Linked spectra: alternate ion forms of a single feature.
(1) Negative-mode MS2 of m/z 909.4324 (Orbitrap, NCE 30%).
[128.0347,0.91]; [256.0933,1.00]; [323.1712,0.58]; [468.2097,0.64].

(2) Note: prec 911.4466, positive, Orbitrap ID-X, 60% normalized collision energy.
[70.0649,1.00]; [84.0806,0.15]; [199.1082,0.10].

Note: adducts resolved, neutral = 910.4397 from 909.4324 as [M-H]-; 910.4393 from 911.4466 as [M+H]+.
Question: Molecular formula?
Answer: C39H62N10O15
Question: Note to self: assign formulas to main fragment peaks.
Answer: from the [M-H]- precursor, 468.2097 C20H30N5O8-; 256.0933 C10H14N3O5-; 128.0347 C5H6NO3-
Question: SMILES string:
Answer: CC(=O)NC(CCCCN)C(=O)N1CCCC1C(=O)NC(CO)C(=O)NC(CO)C(=O)N1CCCC1C(=O)N1CCCC1C(=O)NC(CCC(=O)O)C(=O)NC(CCC(N)=O)C(=O)O
